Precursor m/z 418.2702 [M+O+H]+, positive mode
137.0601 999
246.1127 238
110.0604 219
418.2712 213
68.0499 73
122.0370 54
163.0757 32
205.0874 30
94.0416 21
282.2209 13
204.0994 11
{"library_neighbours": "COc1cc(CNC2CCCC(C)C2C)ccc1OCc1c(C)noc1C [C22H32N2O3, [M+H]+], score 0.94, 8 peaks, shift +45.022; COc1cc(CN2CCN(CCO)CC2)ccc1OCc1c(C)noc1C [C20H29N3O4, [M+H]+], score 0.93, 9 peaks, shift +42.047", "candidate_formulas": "C23H35N3O3 (+0.4 ppm), C18H35F4N3O2 (+3.7 ppm), C17H37F2N3O5 (-5.3 ppm), C21H32FN7 (-5.8 ppm), C24H33F2N3 (+9.4 ppm); 31 CHNOPSFCl formulas within 10 ppm", "formula": "C23H35N3O3", "fragments": "246.1127 C14H16NO3+, 163.0757 C10H11O2+, 137.0601 C8H9O2+, 110.0604 C6H8NO+, 68.0499 C4H6N+", "rdbe": "8", "smiles": "COc1cc(CNC2CC(C)(C)NC(C)(C)C2)ccc1OCc1c(C)noc1C", "instrument": "Bruker timsTOF Pro 2", "collision_energy": "stepped 20/40/60 eV", "ccs": "187.6"}
